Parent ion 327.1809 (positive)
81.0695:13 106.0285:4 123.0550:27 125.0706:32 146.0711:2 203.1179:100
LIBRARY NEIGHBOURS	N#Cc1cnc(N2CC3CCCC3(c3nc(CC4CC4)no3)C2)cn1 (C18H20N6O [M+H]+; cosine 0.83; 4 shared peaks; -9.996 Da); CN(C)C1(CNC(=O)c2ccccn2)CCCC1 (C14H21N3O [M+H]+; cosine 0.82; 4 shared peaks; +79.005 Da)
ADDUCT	[M+H]+
NEUTRAL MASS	326.1743
CANDIDATE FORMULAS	C18H30OS2 (-0.6 ppm), C18H22N4O2 (-2.0 ppm), C15H31FO2S2 (-4.1 ppm), C13H25F3N4S (-4.8 ppm); 18 CHNOPSFCl formulas within 5 ppm
FORMULA	C18H22N4O2
GROUPS	amide; pyridine; pyrimidine
SMILES	Cc1cc(C)nc(OC2CCC(NC(=O)c3cccnc3)CC2)n1
INSTRUMENT	Orbitrap ID-X
COLLISION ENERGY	30% (normalized)
